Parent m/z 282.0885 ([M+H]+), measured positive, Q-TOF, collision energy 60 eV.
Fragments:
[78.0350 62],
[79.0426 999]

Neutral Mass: 281.0800
Formula: C15H11N3O3
Smiles: COC(=O)c1cccc(-c2noc(-c3ccncc3)n2)c1
